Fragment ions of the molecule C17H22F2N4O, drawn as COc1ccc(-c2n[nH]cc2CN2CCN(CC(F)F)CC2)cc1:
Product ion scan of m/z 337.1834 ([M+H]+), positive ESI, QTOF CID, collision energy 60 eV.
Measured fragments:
    77.039   33
    108.062   25
    117.058   100
    127.043   20
    133.065   47
    140.050   40
    143.061   49
    144.069   75
    145.053   67
    155.061   26
    158.061   22
    160.076   58
    170.060   52
    171.058   27
    172.064   82
    187.087   35
Ion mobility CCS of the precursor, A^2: 173.8
